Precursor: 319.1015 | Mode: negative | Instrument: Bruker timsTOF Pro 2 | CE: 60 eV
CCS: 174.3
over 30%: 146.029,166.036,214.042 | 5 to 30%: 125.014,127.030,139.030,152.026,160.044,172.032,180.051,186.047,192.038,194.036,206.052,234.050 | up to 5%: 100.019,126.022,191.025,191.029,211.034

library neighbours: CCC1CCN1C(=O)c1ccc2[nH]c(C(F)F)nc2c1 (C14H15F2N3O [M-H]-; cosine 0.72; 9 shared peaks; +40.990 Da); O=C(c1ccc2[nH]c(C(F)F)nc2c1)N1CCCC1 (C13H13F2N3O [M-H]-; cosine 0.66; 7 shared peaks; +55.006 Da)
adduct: [M-H]-
formula: C15H14F2N4O2
fragments: 234.050 C11H6F2N3O-, 192.038 C9H4F2N3-, 186.047 C10H5FN3-, 172.032 C9H3FN3-, 166.036 C8H4F2N2-, 160.044 C9H5FN2-, 146.029 C8H3FN2-, 127.030 C8H3N2-
groups: amide; benzene ring; pyrrolidine; imidazole
name: 2-[2-(difluoromethyl)-1H-1,3-benzodiazole-5-carbonyl]-2-azabicyclo[2.1.1]hexane-1-carboxamide
smiles: NC(=O)C12CC(CN1C(=O)c1ccc3[nH]c(C(F)F)nc3c1)C2
